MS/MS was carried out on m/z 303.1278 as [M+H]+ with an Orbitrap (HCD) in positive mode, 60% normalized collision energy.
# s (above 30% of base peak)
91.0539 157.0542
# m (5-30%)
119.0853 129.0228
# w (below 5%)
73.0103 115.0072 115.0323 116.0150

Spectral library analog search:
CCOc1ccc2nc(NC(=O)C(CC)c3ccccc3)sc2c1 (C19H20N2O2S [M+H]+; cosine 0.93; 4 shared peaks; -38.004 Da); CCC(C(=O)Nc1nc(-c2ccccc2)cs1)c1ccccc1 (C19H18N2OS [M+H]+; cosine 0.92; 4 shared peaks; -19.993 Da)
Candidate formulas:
C11H21ClF2N2O3 (-1.2 ppm), C15H18N4OS (+1.3 ppm), C13H20FN2O3P (+3.2 ppm); 20 CHNOPSFCl formulas within 5 ppm
Write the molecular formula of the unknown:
C15H18N4OS
Can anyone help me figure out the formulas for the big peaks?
157.0542 C5H9N4S+; 129.0228 C3H5N4S+; 119.0853 C9H11+; 116.0150 C2H4N4S+; 91.0539 C7H7+
Which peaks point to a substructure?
91.0539 = benzyl/tropylium
Proposed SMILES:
CCC(C(=O)Nc1nnc2n1CCCS2)c1ccccc1
